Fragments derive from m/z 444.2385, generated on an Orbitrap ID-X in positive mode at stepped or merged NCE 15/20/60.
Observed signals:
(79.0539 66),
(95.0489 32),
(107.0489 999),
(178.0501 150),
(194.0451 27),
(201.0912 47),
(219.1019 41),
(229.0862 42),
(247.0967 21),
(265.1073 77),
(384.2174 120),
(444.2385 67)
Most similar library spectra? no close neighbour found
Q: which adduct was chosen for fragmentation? [M+H]+
Mass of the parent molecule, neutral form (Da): 443.2308
Give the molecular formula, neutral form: C25H33NO6
What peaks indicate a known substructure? 107.0489 = hydroxybenzyl
Chemotaxonomic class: Organoheterocyclic compounds > Isoindoles and derivatives > Isoindoles
Molecular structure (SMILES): O=C1NCc2c1cc(O)c1c2OC2(C1)C(C)CCC1C(C)(C)C(O)C(OC(C)=O)CC12C
Name: Stachyin A
